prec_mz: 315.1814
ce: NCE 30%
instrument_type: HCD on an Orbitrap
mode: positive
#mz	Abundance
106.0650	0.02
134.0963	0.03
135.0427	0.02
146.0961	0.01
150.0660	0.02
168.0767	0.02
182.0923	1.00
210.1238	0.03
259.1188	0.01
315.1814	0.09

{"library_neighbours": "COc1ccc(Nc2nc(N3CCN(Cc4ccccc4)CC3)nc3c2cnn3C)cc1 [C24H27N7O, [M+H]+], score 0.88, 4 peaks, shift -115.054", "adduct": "[M+H]+", "candidate_formulas": "C13H27FO7 (+0.1 ppm), C17H22N4O2 (-0.5 ppm), C16H26O6 (+3.8 ppm); 16 CHNOPSFCl formulas within 5 ppm", "formula": "C17H22N4O2", "precursor_ion": "C17H23N4O2+", "groups": "methoxy, pyridine, pyrimidine", "smiles": "COCc1nc(OC)cc(N2CC(C)(C)C2c2cccnc2)n1"}
